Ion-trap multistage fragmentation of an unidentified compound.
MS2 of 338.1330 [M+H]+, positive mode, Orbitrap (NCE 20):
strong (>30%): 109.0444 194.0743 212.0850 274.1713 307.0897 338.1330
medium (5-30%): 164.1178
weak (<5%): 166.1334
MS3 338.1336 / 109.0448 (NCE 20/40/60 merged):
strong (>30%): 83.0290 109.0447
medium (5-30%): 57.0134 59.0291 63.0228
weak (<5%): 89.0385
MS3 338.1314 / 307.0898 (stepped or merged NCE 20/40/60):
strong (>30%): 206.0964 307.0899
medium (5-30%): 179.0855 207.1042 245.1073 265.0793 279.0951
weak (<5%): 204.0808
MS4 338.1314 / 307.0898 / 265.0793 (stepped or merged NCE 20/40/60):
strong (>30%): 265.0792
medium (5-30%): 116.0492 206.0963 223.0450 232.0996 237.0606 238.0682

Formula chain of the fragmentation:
C16H21FN3O2S+, minus C9H15N3O2S gives C7H6F+
C16H21FN3O2S+, minus CH5N gives C15H16FN2O2S+, minus C2H2O gives C13H14FN2OS+
Q: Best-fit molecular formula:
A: C16H20FN3O2S
Q: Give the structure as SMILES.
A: Cn1ccc(C2CCCN(S(=O)(=O)Cc3ccccc3F)C2)n1
